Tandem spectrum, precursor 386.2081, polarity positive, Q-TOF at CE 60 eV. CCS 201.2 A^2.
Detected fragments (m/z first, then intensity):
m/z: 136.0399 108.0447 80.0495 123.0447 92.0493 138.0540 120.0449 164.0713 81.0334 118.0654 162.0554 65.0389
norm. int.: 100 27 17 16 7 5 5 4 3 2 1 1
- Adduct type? [M+H]+
- what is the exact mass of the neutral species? 385.2002
- Which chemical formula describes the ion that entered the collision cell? C21H28N3O4+
- What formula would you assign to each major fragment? 136.0399 C7H6NO2+, 108.0447 C6H6NO+, 80.0495 C5H6N+
- State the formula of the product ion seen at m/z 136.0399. C7H6NO2+
- Loss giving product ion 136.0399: C14H22N2O2
- Formula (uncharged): C21H27N3O4
- Index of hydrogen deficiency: 10
- Which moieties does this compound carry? amide, pyridine, piperidine, furan
- Enter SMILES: CCOc1nc(C)ccc1C(=O)N1CCC(NC(=O)c2cc(C)oc2C)CC1
- Compound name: N-[1-(2-ethoxy-6-methylpyridine-3-carbonyl)piperidin-4-yl]-2,5-dimethylfuran-3-carboxamide
